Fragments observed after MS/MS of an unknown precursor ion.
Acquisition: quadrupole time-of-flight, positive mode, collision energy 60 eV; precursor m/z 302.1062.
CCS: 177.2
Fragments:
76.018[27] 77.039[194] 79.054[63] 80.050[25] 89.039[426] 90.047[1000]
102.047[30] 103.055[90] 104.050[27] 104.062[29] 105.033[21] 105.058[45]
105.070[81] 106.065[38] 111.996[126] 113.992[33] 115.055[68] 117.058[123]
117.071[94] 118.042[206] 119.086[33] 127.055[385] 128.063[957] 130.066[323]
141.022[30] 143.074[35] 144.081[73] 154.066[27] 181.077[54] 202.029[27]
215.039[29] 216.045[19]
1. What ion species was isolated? [M+H]+
2. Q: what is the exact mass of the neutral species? 301.0982
3. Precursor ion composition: C16H17ClN3O+
4. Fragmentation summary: 130.066 C9H8N+, 111.996 C5H3ClN+, 90.047 C7H6+, 89.039 C7H5+, 77.039 C6H5+
5. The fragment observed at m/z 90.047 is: C7H6+
6. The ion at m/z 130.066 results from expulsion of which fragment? C7H9ClN2O
7. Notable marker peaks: 77.039 = phenyl
8. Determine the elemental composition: C16H16ClN3O
9. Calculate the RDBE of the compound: 10
10. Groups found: amide, aniline nitrogen, benzene ring, pyridine, aryl chloride
11. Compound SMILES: O=C(NC1CC1)c1ccc(CNc2ccc(Cl)cn2)cc1
